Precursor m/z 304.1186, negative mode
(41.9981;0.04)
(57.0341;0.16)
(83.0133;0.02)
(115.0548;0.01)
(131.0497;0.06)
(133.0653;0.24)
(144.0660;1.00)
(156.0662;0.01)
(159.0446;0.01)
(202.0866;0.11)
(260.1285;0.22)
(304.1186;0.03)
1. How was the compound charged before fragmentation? [M-H]-
2. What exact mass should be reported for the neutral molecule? 305.1263
3. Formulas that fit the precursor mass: C14H21F2NO2S (-0.8 ppm), C16H19NO5 (-1.5 ppm), C9H22ClF2N5S (+2.1 ppm), C11H19F4NO4 (+2.8 ppm); 15 CHNOPSFCl formulas within 5 ppm
4. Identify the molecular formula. C16H19NO5
5. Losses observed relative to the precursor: CO2 (carbon dioxide) to 260.1285
6. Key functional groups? carboxylic acid; amide; benzene ring; morpholine
7. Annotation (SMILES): O=C(O)CC1COCCN1C(=O)C1OCCc2ccccc21
8. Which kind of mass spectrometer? Orbitrap ID-X
9. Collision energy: NCE 30%
